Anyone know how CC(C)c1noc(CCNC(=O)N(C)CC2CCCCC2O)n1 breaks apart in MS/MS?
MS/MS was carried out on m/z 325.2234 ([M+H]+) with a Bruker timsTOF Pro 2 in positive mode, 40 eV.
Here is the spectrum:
strong (>30%): 88.0396 95.0861 [C7H11+] 126.1277 [C8H16N+]
medium (5-30%): 67.0544 [C5H7+] 93.0703 [C7H9+] 98.0239 99.0558 [C4H7N2O+] 111.0809 [C7H11O+] 127.0869 [C6H11N2O+] 139.0875 [C7H11N2O+] 140.0455 [C5H6N3O2+] 144.1390 [C8H18NO+] 152.1079 [C9H14NO+] 170.1184 [C9H16NO2+] 181.1343 [C10H17N2O+] 182.0922 [C8H12N3O2+]
CCS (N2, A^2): 179.8
